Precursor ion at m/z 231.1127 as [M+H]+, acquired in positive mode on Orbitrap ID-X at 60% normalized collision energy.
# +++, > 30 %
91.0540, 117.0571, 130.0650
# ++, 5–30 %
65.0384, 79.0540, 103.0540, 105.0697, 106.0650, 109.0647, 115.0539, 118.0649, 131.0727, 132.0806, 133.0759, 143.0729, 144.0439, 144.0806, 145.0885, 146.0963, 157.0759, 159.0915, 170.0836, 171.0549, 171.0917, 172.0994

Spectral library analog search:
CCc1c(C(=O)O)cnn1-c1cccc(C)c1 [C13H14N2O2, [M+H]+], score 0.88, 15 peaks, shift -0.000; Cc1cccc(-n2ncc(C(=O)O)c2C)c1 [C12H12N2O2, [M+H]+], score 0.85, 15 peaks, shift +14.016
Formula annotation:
C13H14N2O2
Propose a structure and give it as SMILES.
CCc1c(C(=O)O)cnn1-c1ccccc1C
